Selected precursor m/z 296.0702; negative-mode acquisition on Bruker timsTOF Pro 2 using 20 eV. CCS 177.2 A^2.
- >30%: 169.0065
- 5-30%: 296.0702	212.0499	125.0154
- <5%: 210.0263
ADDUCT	[M-H]-
CANDIDATE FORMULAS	C10H17FNO6P (-0.9 ppm), C14H16ClNO4 (+2.3 ppm), C10H20NO5PS (-8.4 ppm), C9H14ClF2N5O2 (-9.9 ppm); 47 CHNOPSFCl formulas within 10 ppm
FORMULA	C14H16ClNO4
FRAGMENTS	212.0499 C10H11ClNO2-; 125.0154 C7H6Cl-
GROUPS	carboxylic acid; amide; benzene ring; morpholine; aryl chloride
SMILES	Cc1c(Cl)cccc1C(=O)N1CCOC(CC(=O)O)C1
